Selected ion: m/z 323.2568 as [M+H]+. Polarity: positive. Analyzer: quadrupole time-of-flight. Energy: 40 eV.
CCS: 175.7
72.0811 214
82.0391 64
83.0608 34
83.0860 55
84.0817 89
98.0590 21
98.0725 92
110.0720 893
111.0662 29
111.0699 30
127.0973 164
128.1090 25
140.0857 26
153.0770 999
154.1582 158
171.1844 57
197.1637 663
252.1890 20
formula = C16H30N6O
fragments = 197.1637 C11H21N2O+, 153.0770 C6H9N4O+, 127.0973 C5H11N4+, 110.0720 C5H8N3+, 72.0811 C4H10N+
smiles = CCn1cnnc1CNC(=O)NCC(CC(C)C)N1CCCC1
